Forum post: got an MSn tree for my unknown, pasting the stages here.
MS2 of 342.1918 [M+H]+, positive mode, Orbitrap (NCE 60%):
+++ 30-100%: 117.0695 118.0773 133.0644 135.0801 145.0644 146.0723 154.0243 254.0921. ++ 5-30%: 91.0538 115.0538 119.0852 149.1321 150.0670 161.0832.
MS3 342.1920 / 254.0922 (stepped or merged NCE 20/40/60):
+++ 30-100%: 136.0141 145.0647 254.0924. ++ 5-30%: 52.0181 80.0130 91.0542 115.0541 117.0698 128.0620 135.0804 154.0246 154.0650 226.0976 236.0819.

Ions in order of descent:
C18H24N5O2+, minus C4H12N2 gives C14H12N3O2+
Formula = C18H23N5O2
Smiles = CNCc1c(C)cc(C(=O)Nc2cn[nH]c2C(=O)NC2CC2)cc1C
